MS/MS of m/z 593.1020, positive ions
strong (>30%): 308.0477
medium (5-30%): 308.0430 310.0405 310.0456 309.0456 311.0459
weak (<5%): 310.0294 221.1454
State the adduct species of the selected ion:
[2M+Na]+
Molecular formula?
C13H13ClFNO3
From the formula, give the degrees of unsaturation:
7
Instrument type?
Bruker timsTOF Pro 2
Energy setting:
20 eV
CCS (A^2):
224.2
